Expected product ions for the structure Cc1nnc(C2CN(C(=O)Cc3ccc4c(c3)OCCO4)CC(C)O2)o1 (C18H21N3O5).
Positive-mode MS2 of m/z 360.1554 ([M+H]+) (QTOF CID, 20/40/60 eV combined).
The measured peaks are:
- 149.060 1.00
- 184.109 0.85
- 360.156 0.62
- 100.076 0.18
- 123.045 0.11
- 77.040 0.07
- 121.065 0.06
- 234.113 0.04
- 105.034 0.03
- 85.041 0.03
- 72.082 0.03
- 93.070 0.02
- 91.055 0.02
- 131.050 0.02
CCS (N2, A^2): 179.2
